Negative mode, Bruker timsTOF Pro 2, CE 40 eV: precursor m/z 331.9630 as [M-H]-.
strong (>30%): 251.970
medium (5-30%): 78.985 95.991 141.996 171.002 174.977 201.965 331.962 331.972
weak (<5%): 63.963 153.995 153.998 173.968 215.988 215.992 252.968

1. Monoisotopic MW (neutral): 332.9696
2. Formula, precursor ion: C12H8ClFNO3S2-
3. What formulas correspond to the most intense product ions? 252.968 C10H4FNO2S2-, 251.970 C11H4ClFNOS-, 215.992 C11H3FNOS-, 201.965 C6H4NO3S2-, 173.968 C5H4NO2S2-, 95.991 C4H2NS-, 78.985 CH3O2S-
4. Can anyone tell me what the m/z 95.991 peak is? C4H2NS-
5. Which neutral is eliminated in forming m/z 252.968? C2H4ClO
6. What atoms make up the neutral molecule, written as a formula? C12H9ClFNO3S2
7. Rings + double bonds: 8
8. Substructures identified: amide, benzene ring, thiophene, aryl fluoride, aryl chloride
9. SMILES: CS(=O)(=O)c1ccsc1NC(=O)c1ccc(F)cc1Cl
